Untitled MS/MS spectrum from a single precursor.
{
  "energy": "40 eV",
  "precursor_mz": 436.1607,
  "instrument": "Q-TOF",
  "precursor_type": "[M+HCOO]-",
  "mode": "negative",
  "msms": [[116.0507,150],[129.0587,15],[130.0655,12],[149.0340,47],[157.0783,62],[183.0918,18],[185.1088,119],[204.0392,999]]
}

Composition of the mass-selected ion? C20H21F3N5O3-
Write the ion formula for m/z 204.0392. C7H5F3N3O-
Formula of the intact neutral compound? C19H20F3N5O
Putative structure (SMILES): Cn1cc(CNC(=O)N2CCCn3c(cc4ccccc43)C2)c(C(F)(F)F)n1
